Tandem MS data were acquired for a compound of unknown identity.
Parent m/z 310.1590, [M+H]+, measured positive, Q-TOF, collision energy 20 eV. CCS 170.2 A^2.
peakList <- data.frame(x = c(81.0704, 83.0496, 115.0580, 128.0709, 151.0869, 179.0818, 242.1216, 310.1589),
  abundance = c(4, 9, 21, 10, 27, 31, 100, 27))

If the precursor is [M+H]+, then M = 310.1590 - 1.0073 = 309.1517 Da.
Mass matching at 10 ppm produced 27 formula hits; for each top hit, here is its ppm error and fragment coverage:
C8H23N9S2 -0.2 ppm, 62%
C13H17F2N7 +1.2 ppm, 52%
C12H24FN3O3S -1.7 ppm, 71%
C15H23N3O2S +2.0 ppm, 100%
C13H28NO3PS -3.3 ppm, 71%
Chosen: C15H23N3O2S. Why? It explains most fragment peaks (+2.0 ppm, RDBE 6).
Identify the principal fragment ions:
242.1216 C12H20NO2S+, loss of C3H4N2
179.0818 C9H11N2O2+, loss of C6H13NS
151.0869 C8H11N2O+, loss of C7H13NOS
128.0709 C6H10NO2+, loss of C9H14N2S
115.0580 C6H11S+, loss of C9H13N3O2
83.0496 C5H7O+, loss of C10H17N3OS
Correct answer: CCSC1(CNC(=O)C2OCCC2Cn2cccn2)CC1 with formula C15H23N3O2S
